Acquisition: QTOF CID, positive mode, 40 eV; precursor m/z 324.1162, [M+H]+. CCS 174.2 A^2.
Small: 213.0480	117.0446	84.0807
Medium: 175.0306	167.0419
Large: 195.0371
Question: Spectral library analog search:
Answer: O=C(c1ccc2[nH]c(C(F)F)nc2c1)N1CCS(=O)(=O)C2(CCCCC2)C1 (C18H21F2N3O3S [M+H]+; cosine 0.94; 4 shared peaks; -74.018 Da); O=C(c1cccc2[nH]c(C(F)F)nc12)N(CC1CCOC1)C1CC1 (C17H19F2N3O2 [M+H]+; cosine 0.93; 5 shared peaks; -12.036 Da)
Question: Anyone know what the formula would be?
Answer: C15H15F2N3O3
Question: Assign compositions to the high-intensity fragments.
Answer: 195.0371 C9H5F2N2O+, 175.0306 C9H4FN2O+, 167.0419 C8H5F2N2+
Question: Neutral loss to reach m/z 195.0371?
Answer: C6H11NO2
Question: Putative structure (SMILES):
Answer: O=C(O)C1CCCCN1C(=O)c1ccc2[nH]c(C(F)F)nc2c1
